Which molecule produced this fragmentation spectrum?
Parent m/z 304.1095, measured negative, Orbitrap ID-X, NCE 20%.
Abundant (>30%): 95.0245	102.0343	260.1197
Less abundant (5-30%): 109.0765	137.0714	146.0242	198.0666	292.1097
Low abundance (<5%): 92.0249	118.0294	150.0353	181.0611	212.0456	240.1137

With [M-H]- as the ion type, we get M = 304.1095 + 1.0073 = 305.1168.
At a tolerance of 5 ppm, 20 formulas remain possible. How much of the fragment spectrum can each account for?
C10H17ClFN7O +0.2 ppm, 86%
C15H16FN3O3 -2.6 ppm, 100%
C8H16FN9OS -4.8 ppm, 84%
Alternative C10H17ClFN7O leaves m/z 260.1197 unexplained; C15H16FN3O3 annotates it as C14H15FN3O-.
Fragment-based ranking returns C15H16FN3O3; error = -2.6 ppm, RDBE = 9.
Peak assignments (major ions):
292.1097 C14H15FN3O3-, loss of C
260.1197 C14H15FN3O-, loss of carbon dioxide (CO2)
198.0666 C11H8N3O-, loss of C4H7FO2
137.0714 C7H9N2O-, loss of C8H6FNO2
109.0765 C6H9N2-, loss of C9H6FNO3
102.0343 C7H4N-, loss of C8H11FN2O3
95.0245 C4H3N2O-, loss of C11H12FNO2
The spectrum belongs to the C15H16FN3O3 compound CC(C)n1ccc(C(=O)NC(C(=O)O)c2ccccc2F)n1.
Positional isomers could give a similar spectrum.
